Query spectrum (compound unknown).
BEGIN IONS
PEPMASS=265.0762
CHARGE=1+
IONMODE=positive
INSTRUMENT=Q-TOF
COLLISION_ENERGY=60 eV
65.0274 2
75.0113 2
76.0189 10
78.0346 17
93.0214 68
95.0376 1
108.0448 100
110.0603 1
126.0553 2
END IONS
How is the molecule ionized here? [M+H]+. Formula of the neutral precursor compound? C11H12N4O2S. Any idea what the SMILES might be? C(C)c1nnc(NC(=O)c2cc(OC)ccn2)s1.
